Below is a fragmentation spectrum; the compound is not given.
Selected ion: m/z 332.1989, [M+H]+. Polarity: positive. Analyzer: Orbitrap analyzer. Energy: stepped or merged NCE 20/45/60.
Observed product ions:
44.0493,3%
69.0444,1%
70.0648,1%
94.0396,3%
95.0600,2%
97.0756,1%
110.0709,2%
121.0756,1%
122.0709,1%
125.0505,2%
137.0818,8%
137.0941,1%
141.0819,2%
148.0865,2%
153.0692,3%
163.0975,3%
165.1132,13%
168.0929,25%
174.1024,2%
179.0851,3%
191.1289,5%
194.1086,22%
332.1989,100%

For [M+H]+ the neutral molecule weighs 332.1989 - 1.0073 = 331.1916.
Even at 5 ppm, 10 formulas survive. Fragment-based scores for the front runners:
C16H30NO4P +1.1 ppm, 52%
C16H22FN7 -1.4 ppm, 100%
C15H26FN3O4 +2.7 ppm, 43%
C11H25N9OS +4.1 ppm, 45%
C13H23F2N7O -4.8 ppm, 98%
Coverage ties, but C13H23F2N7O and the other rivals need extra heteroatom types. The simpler C16H22FN7 is right (-1.4 ppm; RDBE 9).
Interpreting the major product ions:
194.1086 C10H13FN3+, loss of C6H10N4
191.1289 C10H15N4+, loss of C6H8FN3
168.0929 C8H11FN3+, loss of C8H12N4
165.1132 C8H13N4+, loss of C8H10FN3
163.0975 C8H11N4+, loss of C8H12FN3
137.0818 C6H9N4+, loss of C10H14FN3
Q: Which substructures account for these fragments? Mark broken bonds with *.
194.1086 *CCN(CC*)c1ncnc(CC)c1F
137.0818 *N(*)c1ccnc(NCC)n1
Solution: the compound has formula C16H22FN7 and SMILES CCNc1nccc(N2CCN(c3ncnc(CC)c3F)CC2)n1.
